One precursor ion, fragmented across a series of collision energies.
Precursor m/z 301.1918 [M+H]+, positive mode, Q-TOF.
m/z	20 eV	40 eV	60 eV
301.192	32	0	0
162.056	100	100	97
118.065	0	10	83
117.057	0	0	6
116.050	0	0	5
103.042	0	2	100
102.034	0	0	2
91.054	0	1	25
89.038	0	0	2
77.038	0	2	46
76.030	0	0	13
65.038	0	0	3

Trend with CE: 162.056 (C9H8NO2+) dominant early, 103.042 (C7H5N+) dominant late.
Main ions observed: 162.056 C9H8NO2+, 118.065 C8H8N+, 103.042 C7H5N+, 91.054 C7H7+, 77.038 C6H5+, 76.030 C6H4+
Anyone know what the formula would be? C18H24N2O2
Output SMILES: C1CCCC12CCN(Cc1ccc3c(c1)oc(=O)n3C)CC2
